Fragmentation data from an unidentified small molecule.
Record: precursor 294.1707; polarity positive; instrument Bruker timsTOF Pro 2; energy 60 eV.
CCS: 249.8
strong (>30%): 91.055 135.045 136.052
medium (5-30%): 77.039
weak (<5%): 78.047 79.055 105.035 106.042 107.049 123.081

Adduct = [M+H]+
Neutral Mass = 293.1627
Precursor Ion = C16H24NO4+
Fragments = 136.052 C8H8O2+, 135.045 C8H7O2+, 91.055 C7H7+
Diagnostic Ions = 91.055 = benzyl/tropylium; 77.039 = phenyl
Formula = C16H23NO4
Rdbe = 6
Groups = amide; methoxy; benzene ring
Smiles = COc1cccc(CNC(=O)C2CCCOC2C)c1OC
Name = N-[(2,3-dimethoxyphenyl)methyl]-2-methyloxane-3-carboxamide
